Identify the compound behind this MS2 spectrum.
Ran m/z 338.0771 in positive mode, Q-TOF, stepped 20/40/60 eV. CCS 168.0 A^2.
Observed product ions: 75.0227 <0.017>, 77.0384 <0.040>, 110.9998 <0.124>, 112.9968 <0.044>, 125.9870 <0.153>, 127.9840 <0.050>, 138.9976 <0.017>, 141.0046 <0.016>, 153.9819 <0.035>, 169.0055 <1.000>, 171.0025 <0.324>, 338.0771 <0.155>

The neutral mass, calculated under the [M+H]+ assumption, is 338.0771 - 1.0073 = 337.0698 Da.
Searched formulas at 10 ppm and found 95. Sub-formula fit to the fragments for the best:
C15H13F2N3O2S +0.5 ppm, 100%
C9H13ClFN7O4 -1.0 ppm, 100%
C14H15ClF3NO3 +1.7 ppm, 100%
C13H15F3NO4P +2.2 ppm, 100%
C12H11F4N3O4 +3.7 ppm, 100%
Coverage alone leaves C14H15ClF3NO3 and C12H11F4N3O4 tied. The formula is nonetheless C14H15ClF3NO3 (+1.7 ppm, RDBE 6).
Observed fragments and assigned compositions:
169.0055 C8H6ClO2+, loss of C6H10F3NO
153.9819 C7H3ClO2+, loss of C7H13F3NO
125.9870 C6H3ClO+, loss of C8H13F3NO2
110.9998 C6H4Cl+, loss of C8H12F3NO3
77.0384 C6H5+, loss of C8H11ClF3NO3; phenyl
Likely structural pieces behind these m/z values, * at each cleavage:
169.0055 *C(=O)c1ccc(Cl)cc1OC
153.9819 *Oc1cc(Cl)ccc1C(*)=O
125.9870 *Oc1cc(Cl)ccc1*
110.9998 *c1ccc(Cl)cc1*
Everything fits COc1cc(Cl)ccc1C(=O)N1CCCC(O)(C(F)(F)F)C1, a C14H15ClF3NO3 molecule.
